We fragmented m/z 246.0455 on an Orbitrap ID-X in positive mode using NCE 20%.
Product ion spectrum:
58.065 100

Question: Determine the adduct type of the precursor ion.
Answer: [M+H]+
Question: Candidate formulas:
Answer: C7H8FN5O2S (-0.2 ppm), C6H10ClF2N3O3 (+1.4 ppm), C9H12ClN3OS (-3.0 ppm), C11H13Cl2NO (+3.3 ppm); 12 CHNOPSFCl formulas within 5 ppm
Question: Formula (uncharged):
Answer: C11H13Cl2NO
Question: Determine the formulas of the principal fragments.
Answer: 58.065 C3H8N+
Question: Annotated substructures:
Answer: ketone; tertiary amine; benzene ring; aryl chloride
Question: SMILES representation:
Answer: CN(C)CCC(=O)c1ccc(Cl)c(Cl)c1
